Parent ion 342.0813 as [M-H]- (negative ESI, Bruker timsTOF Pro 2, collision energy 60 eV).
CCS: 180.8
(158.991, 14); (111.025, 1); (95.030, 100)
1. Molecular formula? C15H18FNO5S
2. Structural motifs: carboxylic acid; amide; sulfone; benzene ring; pyrrolidine; aryl fluoride
3. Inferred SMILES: CC(CC(=O)N1CCC(C(=O)O)C1)S(=O)(=O)c1ccc(F)cc1
